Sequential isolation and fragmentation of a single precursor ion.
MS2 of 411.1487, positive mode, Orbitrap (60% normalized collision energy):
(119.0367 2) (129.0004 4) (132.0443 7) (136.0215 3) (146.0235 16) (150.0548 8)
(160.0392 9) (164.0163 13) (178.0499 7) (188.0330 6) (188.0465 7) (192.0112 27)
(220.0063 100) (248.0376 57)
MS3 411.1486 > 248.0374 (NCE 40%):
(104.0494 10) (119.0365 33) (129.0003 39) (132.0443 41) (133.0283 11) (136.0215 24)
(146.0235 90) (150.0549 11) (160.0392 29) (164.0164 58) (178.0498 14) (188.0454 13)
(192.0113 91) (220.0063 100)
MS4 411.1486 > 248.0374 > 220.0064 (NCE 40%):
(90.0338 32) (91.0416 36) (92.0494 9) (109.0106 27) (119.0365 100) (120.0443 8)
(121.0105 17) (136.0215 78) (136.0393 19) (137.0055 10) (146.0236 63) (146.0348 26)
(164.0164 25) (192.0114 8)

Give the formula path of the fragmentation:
C21H23N4O3S+ -(C9H13N3)-> C12H10NO3S+ -(C2H4)-> C10H6NO3S+
ADDUCT: [M+H]+
FORMULA: C21H22N4O3S
SMILES: O=C(Nc1cccc(C(=O)N2CCN(c3ccccn3)CC2)c1)C1=CSCCO1
NAME: N-{3-[4-(PYRIDIN-2-YL)PIPERAZINE-1-CARBONYL]PHENYL}-5,6-DIHYDRO-1,4-OXATHIINE-2-CARBOXAMIDE
